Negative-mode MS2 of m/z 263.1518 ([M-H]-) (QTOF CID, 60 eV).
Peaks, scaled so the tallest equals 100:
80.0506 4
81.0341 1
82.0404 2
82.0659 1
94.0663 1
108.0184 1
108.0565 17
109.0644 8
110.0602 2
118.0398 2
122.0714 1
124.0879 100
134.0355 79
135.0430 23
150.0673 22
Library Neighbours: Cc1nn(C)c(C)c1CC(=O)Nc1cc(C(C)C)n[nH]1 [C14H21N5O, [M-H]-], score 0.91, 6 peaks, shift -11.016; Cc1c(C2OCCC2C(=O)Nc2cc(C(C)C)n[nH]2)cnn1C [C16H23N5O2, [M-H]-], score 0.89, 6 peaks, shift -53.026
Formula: C13H20N4O2
Fragments: 150.0673 C7H8N3O-; 134.0355 C6H4N3O-; 124.0879 C6H10N3-
Smiles: C1CCC(C(=O)Nc2cc(C(C)C)n[nH]2)NC(=O)C1
Name: 7-oxo-N-[3-(propan-2-yl)-1H-pyrazol-5-yl]azepane-2-carboxamide
